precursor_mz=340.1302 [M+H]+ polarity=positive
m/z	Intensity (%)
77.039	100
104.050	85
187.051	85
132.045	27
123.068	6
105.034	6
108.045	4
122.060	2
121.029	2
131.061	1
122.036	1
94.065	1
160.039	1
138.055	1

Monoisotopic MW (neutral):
339.1219
Which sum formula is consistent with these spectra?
C18H17N3O4
What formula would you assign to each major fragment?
187.051 C10H7N2O2+; 132.045 C8H6NO+; 123.068 C7H9NO+; 108.045 C6H6NO+; 105.034 C7H5O+; 104.050 C7H6N+; 77.039 C6H5+
Proposed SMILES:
COc1ccc(NC(=O)c2nn(-c3ccccc3)cc2O)cc1OC
Instrument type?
Bruker timsTOF Pro 2
Collision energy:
60 eV
Collision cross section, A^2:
186.2
